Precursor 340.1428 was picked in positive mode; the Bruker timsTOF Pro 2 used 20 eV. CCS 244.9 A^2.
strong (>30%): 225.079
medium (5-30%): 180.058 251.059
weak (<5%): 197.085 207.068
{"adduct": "[M+H]+", "neutral_mass": "339.1350", "formula": "C16H22ClN3O3", "fragments": "251.059 C12H12ClN2O2+, 225.079 C11H14ClN2O+, 180.058 C10H11ClN+", "smiles": "CCC(CO)NC(=O)NC1CCCN(c2ccccc2Cl)C1=O"}
